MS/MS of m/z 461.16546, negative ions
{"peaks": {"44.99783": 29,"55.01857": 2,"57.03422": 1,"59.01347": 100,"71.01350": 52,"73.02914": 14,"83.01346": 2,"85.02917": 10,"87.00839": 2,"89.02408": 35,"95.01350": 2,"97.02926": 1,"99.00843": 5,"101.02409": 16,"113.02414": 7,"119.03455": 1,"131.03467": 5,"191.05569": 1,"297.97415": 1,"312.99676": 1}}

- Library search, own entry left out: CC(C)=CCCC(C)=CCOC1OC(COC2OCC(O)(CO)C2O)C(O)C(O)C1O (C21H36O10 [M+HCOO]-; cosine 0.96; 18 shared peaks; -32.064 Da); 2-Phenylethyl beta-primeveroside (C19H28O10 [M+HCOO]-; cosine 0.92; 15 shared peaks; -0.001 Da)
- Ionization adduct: [M+HCOO]-
- Which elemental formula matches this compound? C19H28O10
- Determine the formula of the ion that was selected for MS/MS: C20H29O12-
- Determine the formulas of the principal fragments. 89.02408 C3H5O3-; 71.01350 C3H3O2-; 59.01347 C2H3O2-
- What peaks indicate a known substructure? 113.02414 = hexuronic-acid or hexose ring fragment; 59.01347 = acetate or sugar cross-ring ion
- SMILES: OCC1OC(OCCc2ccccc2)C(OC2OCC(O)C(O)C2O)C(O)C1O
- Instrument: Orbitrap ID-X
- CE: NCE 60%
